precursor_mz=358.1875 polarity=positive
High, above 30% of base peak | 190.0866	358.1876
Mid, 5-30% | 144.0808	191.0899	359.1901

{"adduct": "[M+H]+", "formula": "C18H23N5O3", "fragments": "190.0866 C11H12NO2+; 144.0808 C10H10N+", "smiles": "Cc1n[nH]c(C2CN(C(=O)c3ccccc3N3CCOCC3)CCO2)n1", "instrument": "Bruker timsTOF Pro 2", "collision_energy": "20 eV", "ccs": "176.8"}
